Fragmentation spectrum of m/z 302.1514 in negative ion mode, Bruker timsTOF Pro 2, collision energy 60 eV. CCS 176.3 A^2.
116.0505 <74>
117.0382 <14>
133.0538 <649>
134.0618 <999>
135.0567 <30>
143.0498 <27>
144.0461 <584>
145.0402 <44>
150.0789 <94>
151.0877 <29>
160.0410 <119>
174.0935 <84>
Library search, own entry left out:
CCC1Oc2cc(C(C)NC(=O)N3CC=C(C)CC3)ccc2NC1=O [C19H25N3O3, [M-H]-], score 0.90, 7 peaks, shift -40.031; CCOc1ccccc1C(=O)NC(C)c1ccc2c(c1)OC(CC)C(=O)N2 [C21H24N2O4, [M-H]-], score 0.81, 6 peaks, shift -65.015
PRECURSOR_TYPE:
[M-H]-
Possible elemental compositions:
C8H23ClFN7O2 (+0.3 ppm), C16H21N3O3 (+1.3 ppm), C11H24F3N3OS (-1.8 ppm); 20 CHNOPSFCl formulas within 10 ppm
Formula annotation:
C16H21N3O3
What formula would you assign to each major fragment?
144.0461 C9H6NO-, 134.0618 C8H8NO-, 133.0538 C8H7NO-
Assigned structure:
C=CCNC(=O)NC(C)c1ccc2c(c1)OC(CC)C(=O)N2
Molecule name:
1-[1-(2-ethyl-3-oxo-3,4-dihydro-2H-1,4-benzoxazin-7-yl)ethyl]-3-(prop-2-en-1-yl)urea
